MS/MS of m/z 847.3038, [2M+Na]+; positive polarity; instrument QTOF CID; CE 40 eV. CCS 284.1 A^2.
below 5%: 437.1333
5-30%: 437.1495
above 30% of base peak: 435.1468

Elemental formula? C21H24N4O3S. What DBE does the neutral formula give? 12.
